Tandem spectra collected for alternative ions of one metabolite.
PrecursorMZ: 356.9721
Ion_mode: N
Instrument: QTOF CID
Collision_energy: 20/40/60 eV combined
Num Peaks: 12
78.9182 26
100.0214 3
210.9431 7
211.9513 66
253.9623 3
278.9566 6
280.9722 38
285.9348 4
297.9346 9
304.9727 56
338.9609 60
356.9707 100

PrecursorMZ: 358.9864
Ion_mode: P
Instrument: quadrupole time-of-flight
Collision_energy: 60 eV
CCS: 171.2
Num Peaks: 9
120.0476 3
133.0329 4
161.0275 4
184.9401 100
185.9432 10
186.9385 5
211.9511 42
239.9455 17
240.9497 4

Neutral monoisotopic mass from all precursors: 357.9794 from 356.9721 as [M-H]-; 357.9791 from 358.9864 as [M+H]+.
- So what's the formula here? C13H12BrFN2O2S
- Annotated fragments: from the [M-H]- precursor, 338.9609 C13H9BrFN2OS-; 280.9722 C11H7BrFN2O-; 278.9566 C11H5BrFN2O-; 211.9513 C8H4BrFN-; 78.9182 Br-
- Suggested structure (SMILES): O=C(c1cc2c(F)cc(Br)cc2[nH]1)N1CCS(=O)CC1
